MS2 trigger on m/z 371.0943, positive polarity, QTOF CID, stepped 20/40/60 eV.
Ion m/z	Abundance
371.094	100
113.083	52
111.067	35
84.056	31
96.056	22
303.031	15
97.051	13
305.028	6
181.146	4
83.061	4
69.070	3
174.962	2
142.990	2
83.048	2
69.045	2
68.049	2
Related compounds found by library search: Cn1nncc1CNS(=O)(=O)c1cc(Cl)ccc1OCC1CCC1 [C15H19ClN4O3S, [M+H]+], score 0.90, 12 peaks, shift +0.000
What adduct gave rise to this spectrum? [M+H]+
Formula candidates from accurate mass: C15H25Cl2O4P (+0.7 ppm), C15H19ClN4O3S (+1.0 ppm), C14H23ClO7S (+4.7 ppm), C23H14O5 (+7.8 ppm), C11H15N8O5P (-8.9 ppm); 157 CHNOPSFCl formulas within 10 ppm
Top-ranked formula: C15H19ClN4O3S
Major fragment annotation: 113.083 C4H9N4+; 111.067 C4H7N4+; 84.056 C3H6N3+
Elucidated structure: Cn1nncc1CNS(=O)(=O)c1cc(Cl)ccc1OCCC1CC1
